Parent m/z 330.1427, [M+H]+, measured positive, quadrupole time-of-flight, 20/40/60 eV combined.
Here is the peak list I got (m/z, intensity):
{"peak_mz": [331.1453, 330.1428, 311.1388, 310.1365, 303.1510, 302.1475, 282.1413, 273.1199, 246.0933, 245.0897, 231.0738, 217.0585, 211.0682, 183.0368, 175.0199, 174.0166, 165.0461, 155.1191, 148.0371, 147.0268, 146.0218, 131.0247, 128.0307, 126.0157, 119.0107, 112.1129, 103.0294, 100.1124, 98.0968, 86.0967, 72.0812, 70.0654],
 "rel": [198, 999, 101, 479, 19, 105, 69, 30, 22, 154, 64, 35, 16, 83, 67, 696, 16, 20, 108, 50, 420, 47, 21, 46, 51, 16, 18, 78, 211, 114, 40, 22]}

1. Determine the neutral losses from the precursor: FH (hydrogen fluoride) to 310.1365
2. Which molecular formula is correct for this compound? C15H18F3N3O2
3. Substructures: amide; lactam; pyridine; trifluoromethyl
4. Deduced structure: CCCN1CCCN(C(=O)c2ccncc2C(F)(F)F)CC1=O
5. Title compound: 1-propyl-4-[3-(trifluoromethyl)pyridine-4-carbonyl]-1,4-diazepan-2-one
